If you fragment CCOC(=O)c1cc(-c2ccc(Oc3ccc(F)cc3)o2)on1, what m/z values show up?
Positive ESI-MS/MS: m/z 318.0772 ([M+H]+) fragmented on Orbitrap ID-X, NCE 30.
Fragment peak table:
MAJOR, 30-100%	151.026 [C7H5NO3+], 179.058 [C9H9NO3+], 188.051, 190.066, 216.046 [C12H7FNO2+], 290.046 [C14H9FNO5+]
MODERATE, 5-30%	122.024 [C6H4NO2+], 133.016 [C7H3NO2+], 147.061, 162.072, 179.021 [C8H5NO4+], 205.030, 218.061 [C12H9FNO2+], 235.040, 244.041 [C13H7FNO3+], 263.071
